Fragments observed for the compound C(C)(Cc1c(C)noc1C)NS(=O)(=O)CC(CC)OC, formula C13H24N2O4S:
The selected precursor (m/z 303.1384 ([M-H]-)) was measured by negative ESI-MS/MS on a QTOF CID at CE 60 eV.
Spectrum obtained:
0-5%: 108.004 / 134.027 [C4H8NO2S-] / 119.017 [C4H7O2S-] / 134.031 / 160.043 [C6H10NO2S-] / 68.027
5-30%: 104.988 [C2H3NO2S-] / 110.060 [C6H8NO-] / 80.050 [C5H6N-] / 92.051 [C6H6N-] / 110.023 / 134.024 / 94.030 [C5H4NO-]
30-100%: 63.963 [O2S-] / 64.971 [HO2S-] / 78.974 [HNO2S-] / 69.036 [C4H5O-] / 77.979 [CH2O2S-]
Collision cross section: 170.3
